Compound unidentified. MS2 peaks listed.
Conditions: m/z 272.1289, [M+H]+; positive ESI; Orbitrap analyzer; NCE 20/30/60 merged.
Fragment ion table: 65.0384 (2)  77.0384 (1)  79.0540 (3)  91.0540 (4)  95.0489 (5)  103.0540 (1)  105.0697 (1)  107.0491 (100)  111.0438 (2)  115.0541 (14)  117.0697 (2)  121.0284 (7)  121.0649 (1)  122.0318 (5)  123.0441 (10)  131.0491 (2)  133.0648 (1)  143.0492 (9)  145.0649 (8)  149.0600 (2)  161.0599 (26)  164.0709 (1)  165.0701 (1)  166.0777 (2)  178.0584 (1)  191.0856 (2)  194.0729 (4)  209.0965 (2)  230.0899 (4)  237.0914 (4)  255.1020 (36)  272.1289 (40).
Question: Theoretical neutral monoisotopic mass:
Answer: 271.1208
Question: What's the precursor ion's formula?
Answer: C16H18NO3+
Question: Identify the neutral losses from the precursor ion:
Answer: H3N (ammonia) to 255.1020
Question: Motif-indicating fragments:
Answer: 107.0491 = hydroxybenzyl, 91.0540 = benzyl/tropylium
Question: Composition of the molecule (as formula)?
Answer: C16H17NO3
Question: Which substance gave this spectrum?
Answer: Norcoclaurine
Question: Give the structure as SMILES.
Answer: Oc1ccc(CC2NCCc3cc(O)c(O)cc32)cc1
